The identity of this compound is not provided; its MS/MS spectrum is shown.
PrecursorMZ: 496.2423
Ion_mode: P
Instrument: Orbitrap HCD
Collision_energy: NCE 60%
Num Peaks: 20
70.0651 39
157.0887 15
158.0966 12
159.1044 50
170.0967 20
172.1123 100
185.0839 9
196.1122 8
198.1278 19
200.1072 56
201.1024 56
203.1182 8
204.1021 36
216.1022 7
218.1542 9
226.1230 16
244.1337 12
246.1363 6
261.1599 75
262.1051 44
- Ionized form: [M+H]+
- Mass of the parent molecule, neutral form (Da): 495.2345
- Molecular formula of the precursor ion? C25H33F3N3O4+
- Assigned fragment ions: 261.1599 C15H21N2O2+, 201.1024 C12H13N2O+, 200.1072 C13H14NO+, 172.1123 C12H14N+, 159.1044 C11H13N+
- What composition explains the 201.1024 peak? C12H13N2O+
- Which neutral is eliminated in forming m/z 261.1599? C10H12F3NO2
- Molecular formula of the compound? C25H32F3N3O4
- how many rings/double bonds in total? 10
- What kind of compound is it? Indolecarboxylic acids and derivatives
- List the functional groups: amide, alcohol, secondary amine, aniline nitrogen, benzene ring, trifluoromethyl
- Which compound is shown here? Silodosin
- Translate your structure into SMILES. c1ccc(OCCNC(C)Cc2cc3c(c(C(N)=O)c2)N(CCCO)CC3)c(OCC(F)(F)F)c1
